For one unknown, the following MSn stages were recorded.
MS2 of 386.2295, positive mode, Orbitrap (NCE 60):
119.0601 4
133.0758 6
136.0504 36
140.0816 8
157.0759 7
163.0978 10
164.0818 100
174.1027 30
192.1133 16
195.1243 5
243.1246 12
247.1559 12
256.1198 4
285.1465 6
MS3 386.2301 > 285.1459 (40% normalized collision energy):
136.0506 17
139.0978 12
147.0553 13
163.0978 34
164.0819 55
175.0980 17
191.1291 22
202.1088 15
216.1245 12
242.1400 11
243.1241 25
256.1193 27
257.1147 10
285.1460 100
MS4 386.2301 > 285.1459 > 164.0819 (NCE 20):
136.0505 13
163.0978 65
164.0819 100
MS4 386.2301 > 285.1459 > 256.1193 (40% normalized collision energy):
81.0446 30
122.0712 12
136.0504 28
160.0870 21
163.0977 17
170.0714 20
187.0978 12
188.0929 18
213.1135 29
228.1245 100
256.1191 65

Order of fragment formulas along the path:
C19H28N7O2+ -(C5H11NO)-> C14H17N6O+ -(C6H7N3)-> C8H10N3O+
C19H28N7O2+ -(C5H11NO)-> C14H17N6O+ -(CH3N)-> C13H14N5O+
- Selected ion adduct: [M+H]+
- Formula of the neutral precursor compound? C19H27N7O2
- Candidate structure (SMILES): CCOc1ccnc(NC2CCN(c3nc(C(=O)N(C)C)nc(C)c3C)C2)n1
